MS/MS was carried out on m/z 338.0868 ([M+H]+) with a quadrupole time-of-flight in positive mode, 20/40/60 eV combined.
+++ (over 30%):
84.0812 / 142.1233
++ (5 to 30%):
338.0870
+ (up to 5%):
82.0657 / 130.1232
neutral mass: 337.0790
precursor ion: C15H21BrN3O+
fragments: 142.1233 C8H16NO+; 130.1232 C7H16NO+; 84.0812 C5H10N+; 82.0657 C5H8N+
formula: C15H20BrN3O
smiles: CC(O)CC1CCCN1Cc1nc2cc(Br)ccc2[nH]1
